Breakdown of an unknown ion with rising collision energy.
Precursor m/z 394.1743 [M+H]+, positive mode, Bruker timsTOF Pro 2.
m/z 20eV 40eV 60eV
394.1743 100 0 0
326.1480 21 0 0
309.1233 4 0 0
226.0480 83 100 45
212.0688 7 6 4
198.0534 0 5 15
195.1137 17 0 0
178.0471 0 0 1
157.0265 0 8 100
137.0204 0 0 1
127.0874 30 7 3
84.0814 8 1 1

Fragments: 326.1480 C16H19F3N3O+, 226.0480 C11H7F3NO+, 198.0534 C10H7F3N+, 195.1137 C10H15N2O2+, 127.0874 C6H11N2O+
Formula: C20H22F3N3O2
Smiles: Cn1c(C(=O)N2CCC(NC(=O)C3CC3)CC2)cc2cc(C(F)(F)F)ccc21
